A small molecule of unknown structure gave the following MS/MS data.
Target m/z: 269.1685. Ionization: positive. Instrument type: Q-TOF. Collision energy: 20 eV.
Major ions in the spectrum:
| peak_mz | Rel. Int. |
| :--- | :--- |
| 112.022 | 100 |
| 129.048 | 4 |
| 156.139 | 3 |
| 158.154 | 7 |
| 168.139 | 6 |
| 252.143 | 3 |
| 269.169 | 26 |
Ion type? [M+H]+. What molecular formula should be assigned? C14H24N2OS. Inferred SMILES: Cc1ncsc1CNC(CCO)C1CCCCC1. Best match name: 3-cyclohexyl-3-{[(4-methyl-1,3-thiazol-5-yl)methyl]amino}propan-1-ol.
